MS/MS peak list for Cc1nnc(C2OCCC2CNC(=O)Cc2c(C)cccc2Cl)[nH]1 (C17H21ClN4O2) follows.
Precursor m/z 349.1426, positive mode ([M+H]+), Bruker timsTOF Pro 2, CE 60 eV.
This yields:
77.039	84
78.034	88
95.061	116
96.056	84
103.055	215
123.079	53
124.087	60
134.071	60
136.087	473
139.031	999
148.087	84
166.098	102
Collision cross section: 179.2
